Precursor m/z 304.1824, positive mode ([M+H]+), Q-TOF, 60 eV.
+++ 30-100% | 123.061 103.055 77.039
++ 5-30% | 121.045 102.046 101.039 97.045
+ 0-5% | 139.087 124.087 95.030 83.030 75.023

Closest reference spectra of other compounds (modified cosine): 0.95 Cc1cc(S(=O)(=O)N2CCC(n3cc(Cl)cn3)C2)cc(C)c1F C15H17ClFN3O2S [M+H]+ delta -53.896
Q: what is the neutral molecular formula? C17H22FN3O
Key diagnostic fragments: 77.039 = phenyl
Compute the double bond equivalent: 8
Write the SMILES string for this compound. Cc1nnc(C2CCCN(Cc3cc(F)ccc3C)C2C)o1
